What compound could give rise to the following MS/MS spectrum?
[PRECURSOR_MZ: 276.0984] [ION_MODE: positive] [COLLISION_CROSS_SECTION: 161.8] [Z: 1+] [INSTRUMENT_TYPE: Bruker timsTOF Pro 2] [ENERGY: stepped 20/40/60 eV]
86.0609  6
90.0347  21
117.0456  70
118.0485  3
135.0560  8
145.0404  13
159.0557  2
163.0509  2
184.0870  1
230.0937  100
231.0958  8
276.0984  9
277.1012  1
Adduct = [M+H]+
Formula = C13H13N3O4
Smiles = Cc1nc(C(=O)N2CCOCC2C(=O)O)ccc1C#N
